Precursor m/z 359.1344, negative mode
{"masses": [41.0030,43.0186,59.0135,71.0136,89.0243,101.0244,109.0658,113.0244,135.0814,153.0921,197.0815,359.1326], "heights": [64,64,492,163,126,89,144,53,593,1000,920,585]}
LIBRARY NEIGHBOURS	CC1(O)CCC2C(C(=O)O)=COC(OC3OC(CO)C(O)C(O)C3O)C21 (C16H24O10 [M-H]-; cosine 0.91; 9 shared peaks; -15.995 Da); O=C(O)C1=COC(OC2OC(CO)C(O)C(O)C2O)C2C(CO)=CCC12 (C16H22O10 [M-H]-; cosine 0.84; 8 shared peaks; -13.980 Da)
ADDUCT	[M-H]-
NEUTRAL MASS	360.1420
FORMULA	C16H24O9
FRAGMENTS	197.0815 C10H13O4-, 153.0921 C9H13O2-, 135.0814 C9H11O-, 109.0658 C7H9O-, 101.0244 C4H5O3-, 89.0243 C3H5O3-, 71.0136 C3H3O2-, 59.0135 C2H3O2-
NP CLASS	Terpenoids; Monoterpenoids
GROUPS	carboxylic acid; alcohol; glycoside
SMILES	CC1CCC2C(C(=O)O)=COC(OC3OC(CO)C(O)C(O)C3O)C12
REPORTED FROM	Argylia radiata, Nepeta cataria and 6 more
INSTRUMENT	Orbitrap ID-X
COLLISION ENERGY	merged NCE 20/30/60
